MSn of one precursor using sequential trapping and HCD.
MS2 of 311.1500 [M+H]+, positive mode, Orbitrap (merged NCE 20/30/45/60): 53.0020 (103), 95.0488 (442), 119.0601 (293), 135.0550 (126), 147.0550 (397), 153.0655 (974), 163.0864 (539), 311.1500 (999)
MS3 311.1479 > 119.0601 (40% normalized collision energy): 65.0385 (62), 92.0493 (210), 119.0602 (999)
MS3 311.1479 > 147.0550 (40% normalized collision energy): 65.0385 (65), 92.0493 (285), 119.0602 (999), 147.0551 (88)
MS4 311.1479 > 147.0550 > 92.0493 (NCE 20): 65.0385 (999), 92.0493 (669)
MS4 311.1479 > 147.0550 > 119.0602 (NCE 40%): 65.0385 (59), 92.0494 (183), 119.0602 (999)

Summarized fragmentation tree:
C17H19N4O2+ -(C10H12N2O2)-> C7H7N2+
C17H19N4O2+ -(C9H12N2O)-> C8H7N2O+ -(C2HNO)-> C6H6N+
C17H19N4O2+ -(C9H12N2O)-> C8H7N2O+ -(CO)-> C7H7N2+
Formula: C17H18N4O2
Smiles: CCn1nc(C2CC2)cc1C(=O)N1CC(=O)Nc2ccccc21
